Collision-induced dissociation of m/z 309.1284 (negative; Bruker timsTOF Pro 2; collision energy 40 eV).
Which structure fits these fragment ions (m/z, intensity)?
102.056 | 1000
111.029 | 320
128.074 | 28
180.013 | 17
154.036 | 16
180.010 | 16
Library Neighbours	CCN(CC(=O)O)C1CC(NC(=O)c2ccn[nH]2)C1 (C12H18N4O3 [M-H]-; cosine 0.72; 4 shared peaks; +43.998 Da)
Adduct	[M-H]-
Candidate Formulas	C15H22N2O3S (+1.8 ppm), C18H18F4 (+3.9 ppm), C11H22N2O8 (-6.3 ppm), C15H19FN2O4 (+9.0 ppm); 37 CHNOPSFCl formulas within 10 ppm
Formula	C15H22N2O3S
Fragments	111.029 C6H7S-, 102.056 C4H8NO2-
Rdbe	6
Groups	carboxylic acid, amide, tertiary amine, thiophene
Smiles	CCc1ccsc1C(=O)NC1CC(N(CC)CC(=O)O)C1
